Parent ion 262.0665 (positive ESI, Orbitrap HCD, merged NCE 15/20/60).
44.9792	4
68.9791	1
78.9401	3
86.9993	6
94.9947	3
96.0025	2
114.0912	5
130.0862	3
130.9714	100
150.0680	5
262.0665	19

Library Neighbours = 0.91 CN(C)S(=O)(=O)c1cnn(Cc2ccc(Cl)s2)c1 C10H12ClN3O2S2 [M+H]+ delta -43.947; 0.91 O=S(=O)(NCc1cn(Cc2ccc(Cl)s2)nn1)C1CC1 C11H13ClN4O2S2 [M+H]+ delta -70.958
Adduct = [M+H]+
Neutral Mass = 261.0590
Formula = C11H16ClNO2S
Smiles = CCN(CCCC(=O)O)Cc1ccc(Cl)s1
